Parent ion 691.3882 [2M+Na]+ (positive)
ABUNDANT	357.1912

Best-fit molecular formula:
C17H26N4O3
MS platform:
Bruker timsTOF Pro 2
CE:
20/40/60 eV combined
CCS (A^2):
251.7
